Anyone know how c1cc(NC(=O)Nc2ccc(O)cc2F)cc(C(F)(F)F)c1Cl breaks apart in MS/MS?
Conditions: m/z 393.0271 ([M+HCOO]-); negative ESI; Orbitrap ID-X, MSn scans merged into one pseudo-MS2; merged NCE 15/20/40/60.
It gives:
|Peak m/z|Relative intensity|
|---:|---:|
|327.015|100|
|347.021|77|
|152.015|70|
|193.999|19|
|291.039|14|
|41.998|11|
|299.020|10|
